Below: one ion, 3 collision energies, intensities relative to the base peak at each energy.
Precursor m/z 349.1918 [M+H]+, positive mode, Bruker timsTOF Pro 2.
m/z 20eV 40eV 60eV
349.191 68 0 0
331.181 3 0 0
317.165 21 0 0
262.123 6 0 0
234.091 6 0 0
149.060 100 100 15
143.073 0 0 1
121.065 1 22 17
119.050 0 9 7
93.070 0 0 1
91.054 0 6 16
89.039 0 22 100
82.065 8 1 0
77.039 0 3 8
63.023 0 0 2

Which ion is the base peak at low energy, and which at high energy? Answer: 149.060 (C9H9O2+) and 89.039 (C7H5+), respectively.
- Fragment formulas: 317.165 C21H21N2O+, 149.060 C9H9O2+, 121.065 C8H9O+, 91.054 C7H7+, 89.039 C7H5+
- Neutral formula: C22H24N2O2
- Assigned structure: COCc1cccc(C(=O)N2CCC(c3cc4ccccc4[nH]3)CC2)c1
- Compound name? 2-{1-[3-(methoxymethyl)benzoyl]piperidin-4-yl}-1H-indole
